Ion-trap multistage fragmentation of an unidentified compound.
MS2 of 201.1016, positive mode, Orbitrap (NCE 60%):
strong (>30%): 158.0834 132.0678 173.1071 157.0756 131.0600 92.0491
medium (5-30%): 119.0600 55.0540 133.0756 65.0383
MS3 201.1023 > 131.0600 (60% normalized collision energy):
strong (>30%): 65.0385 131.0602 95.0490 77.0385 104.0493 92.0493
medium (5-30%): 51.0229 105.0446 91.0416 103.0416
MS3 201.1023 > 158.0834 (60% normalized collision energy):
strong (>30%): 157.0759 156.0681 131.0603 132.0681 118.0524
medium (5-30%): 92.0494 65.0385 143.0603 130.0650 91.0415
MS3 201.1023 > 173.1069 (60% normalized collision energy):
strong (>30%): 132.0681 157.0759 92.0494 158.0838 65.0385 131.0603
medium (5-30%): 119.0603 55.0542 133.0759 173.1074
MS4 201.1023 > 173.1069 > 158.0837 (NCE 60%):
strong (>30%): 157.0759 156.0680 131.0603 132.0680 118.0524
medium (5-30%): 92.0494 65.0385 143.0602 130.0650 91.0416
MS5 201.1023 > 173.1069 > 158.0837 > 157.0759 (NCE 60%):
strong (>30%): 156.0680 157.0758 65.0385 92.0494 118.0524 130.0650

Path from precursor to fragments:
C12H13N2O+ -(C4H6O)-> C8H7N2+
C12H13N2O+ -(C2H3O)-> C10H10N2+
C12H13N2O+ -(CO)-> C11H13N2+ -(CH3)-> C10H10N2+ -(H)-> C10H9N2+
adduct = [M+H-H2O]+
formula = C12H14N2O2
smiles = CC(C)(Cc1nc2ccccc2[nH]1)C(=O)O
